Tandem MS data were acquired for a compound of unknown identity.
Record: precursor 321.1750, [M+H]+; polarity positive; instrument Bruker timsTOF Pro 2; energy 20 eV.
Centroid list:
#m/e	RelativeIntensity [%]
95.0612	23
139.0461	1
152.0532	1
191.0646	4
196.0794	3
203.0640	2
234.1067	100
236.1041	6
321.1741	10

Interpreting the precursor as [M+H]+ gives M = 321.1750 - 1.0073, i.e. 320.1677 Da.
Elemental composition C16H24N4OS (+2.0 ppm, RDBE 7), picked from 27 formulas within 10 ppm.
Peak-by-peak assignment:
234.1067 C12H16N3S+, loss of morpholine (C4H9NO)
196.0794 C10H14NOS+, loss of C6H11N3
191.0646 C10H11N2S+, loss of C6H14N2O
95.0612 C5H7N2+, loss of C11H18N2OS
Each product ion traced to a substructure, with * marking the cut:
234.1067 *C(CN(C)Cc1nccn1C)c1cccs1
196.0794 *CC(c1cccs1)N1CCOCC1
95.0612 *Cc1nccn1C
It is methyl[(1-methyl-1H-imidazol-2-yl)methyl][2-(morpholin-4-yl)-2-(thiophen-2-yl)ethyl]amine, C16H24N4OS; SMILES string CN(Cc1nccn1C)CC(c1cccs1)N1CCOCC1.
